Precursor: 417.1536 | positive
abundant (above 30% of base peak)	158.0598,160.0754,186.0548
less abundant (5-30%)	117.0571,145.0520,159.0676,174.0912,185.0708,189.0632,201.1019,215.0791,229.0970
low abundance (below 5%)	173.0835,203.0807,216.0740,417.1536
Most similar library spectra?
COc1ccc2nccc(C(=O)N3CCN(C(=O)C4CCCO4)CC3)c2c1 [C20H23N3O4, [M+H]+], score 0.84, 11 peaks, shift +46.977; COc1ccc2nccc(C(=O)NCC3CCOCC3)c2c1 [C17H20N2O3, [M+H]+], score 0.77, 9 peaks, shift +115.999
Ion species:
[M+H]+
Possible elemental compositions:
C21H19F3N4O2 (+0.8 ppm), C14H25F5O8 (-1.5 ppm), C11H17F5N10O2 (+1.7 ppm), C15H21FN6O7 (+1.8 ppm), C14H16F4N10O (+4.5 ppm); 92 CHNOPSFCl formulas within 5 ppm
Candidate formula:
C21H19F3N4O2
What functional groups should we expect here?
amide; methoxy; benzene ring; pyridine; piperazine; trifluoromethyl
Structural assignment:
COc1ccc2nccc(C(=O)N3CCN(c4ccc(C(F)(F)F)cn4)CC3)c2c1
MS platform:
Orbitrap ID-X
Collision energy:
NCE 60
